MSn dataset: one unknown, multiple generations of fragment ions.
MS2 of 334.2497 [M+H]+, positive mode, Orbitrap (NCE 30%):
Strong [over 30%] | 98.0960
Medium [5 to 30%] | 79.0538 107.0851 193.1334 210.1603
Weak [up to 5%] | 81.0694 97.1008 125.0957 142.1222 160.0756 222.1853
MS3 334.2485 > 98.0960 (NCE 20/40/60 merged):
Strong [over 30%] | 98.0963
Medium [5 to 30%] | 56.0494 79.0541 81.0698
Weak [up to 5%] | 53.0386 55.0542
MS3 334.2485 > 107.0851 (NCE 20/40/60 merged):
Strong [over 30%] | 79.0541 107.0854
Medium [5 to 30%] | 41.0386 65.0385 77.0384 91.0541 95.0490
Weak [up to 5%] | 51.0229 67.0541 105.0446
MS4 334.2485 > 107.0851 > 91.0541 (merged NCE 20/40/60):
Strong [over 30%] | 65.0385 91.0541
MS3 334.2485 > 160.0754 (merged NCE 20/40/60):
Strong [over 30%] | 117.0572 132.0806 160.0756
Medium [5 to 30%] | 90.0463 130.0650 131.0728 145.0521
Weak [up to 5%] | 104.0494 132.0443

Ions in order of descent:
C19H32N3O2+ -(C13H20N2O2)-> C6H12N+
C19H32N3O2+ -(C11H21N3O2)-> C8H11+ -(CH4)-> C7H7+
C19H32N3O2+ -(C9H22N2O)-> C10H10NO+
1. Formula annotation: C19H31N3O2
2. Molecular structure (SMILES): C(CC1CCCC1)C(=O)NC1(c2nc(C(C)C)no2)CCCCC1
